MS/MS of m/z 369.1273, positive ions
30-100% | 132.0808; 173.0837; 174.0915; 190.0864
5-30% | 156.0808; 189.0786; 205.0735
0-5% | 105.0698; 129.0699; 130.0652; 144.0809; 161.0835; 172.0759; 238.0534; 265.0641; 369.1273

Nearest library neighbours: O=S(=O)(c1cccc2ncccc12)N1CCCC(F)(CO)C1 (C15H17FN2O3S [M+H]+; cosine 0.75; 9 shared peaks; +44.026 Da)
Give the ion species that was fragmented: [M+H]+
Give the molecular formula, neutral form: C20H20N2O3S
Precursor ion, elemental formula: C20H21N2O3S+
Exercise: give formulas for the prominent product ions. 238.0534 C11H12NO3S+, 174.0915 C11H12NO+, 173.0837 C11H11NO+, 156.0808 C11H10N+, 132.0808 C9H10N+
In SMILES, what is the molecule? Cc1cc(=O)[nH]c2c(C)cc(S(=O)(=O)N3CCc4ccccc4C3)cc12
MS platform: Orbitrap ID-X
Collision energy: NCE 45%
